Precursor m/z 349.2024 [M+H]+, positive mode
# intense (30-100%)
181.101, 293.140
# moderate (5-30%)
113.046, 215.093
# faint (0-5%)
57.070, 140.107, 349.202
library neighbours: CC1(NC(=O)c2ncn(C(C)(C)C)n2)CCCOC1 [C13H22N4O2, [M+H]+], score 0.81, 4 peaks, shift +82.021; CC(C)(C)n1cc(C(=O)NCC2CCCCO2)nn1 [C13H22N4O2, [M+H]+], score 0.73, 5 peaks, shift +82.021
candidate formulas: C21H24N4O (+0.3 ppm), C13H25F5N4O (+0.8 ppm), C21H32S2 (+1.7 ppm), C16H24F4N4 (+4.1 ppm); 19 CHNOPSFCl formulas within 5 ppm
formula: C21H24N4O
fragments: 293.140 C17H17N4O+; 215.093 C11H11N4O+; 181.101 C14H13+; 113.046 C3H5N4O+
smiles: CC(C)(C)n1cnc(C(=O)NCC(c2ccccc2)c2ccccc2)n1
instrument: Orbitrap ID-X
collision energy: NCE 20%
